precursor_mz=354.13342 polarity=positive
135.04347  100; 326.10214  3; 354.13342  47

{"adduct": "[M+H]+", "candidate_formulas": "C20H19NO5 (-0.5 ppm), C8H19F4N7O2S (+1.2 ppm), C11H21F2N7S2 (-1.8 ppm), C13H24F5NS2 (-2.5 ppm), C13H25ClN3O4P (-2.8 ppm); 37 CHNOPSFCl formulas within 5 ppm", "formula": "C20H19NO5", "fragments": "326.10214 C18H16NO5+; 135.04347 C8H7O2+", "neutral_losses": "C2H4 (ethylene) to 326.10214", "class": "Organoheterocyclic compounds > Benzofurans", "smiles": "CCOC(=O)c1oc2cc(NC(=O)c3ccccc3OC)ccc2c1C", "instrument": "Orbitrap ID-X", "collision_energy": "20% (normalized)"}
